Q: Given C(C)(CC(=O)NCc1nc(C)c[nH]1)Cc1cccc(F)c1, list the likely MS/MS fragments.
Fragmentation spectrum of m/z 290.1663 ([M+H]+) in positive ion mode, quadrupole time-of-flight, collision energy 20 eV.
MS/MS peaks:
> 30 % at m/z 95.061; 112.088; 290.167.
5–30 % at m/z 179.087; 196.114.
≤ 5 % at m/z 83.061; 109.045.
CCS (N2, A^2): 163.1
